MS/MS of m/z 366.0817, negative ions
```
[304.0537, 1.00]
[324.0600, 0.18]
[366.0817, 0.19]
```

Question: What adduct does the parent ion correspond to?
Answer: [M-H]-
Question: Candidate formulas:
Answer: C10H22ClNO11 (+2.3 ppm), C14H16F3NO7 (+3.0 ppm), C11H22N5O3PS2 (-3.2 ppm), C18H14FN5OS (-3.6 ppm), C10H16ClF2N9S (-4.4 ppm); 60 CHNOPSFCl formulas within 5 ppm
Question: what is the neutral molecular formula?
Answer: C18H14FN5OS
Question: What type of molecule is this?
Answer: Benzenoids > Benzene and substituted derivatives > Anilides
Question: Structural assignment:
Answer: NC1=NC(C)(c2cc(NC(=O)c3ccc(C#N)cn3)ccc2F)C=CS1
Question: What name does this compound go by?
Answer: Atabecestat
Question: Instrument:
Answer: Orbitrap ID-X
Question: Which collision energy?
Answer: NCE 15
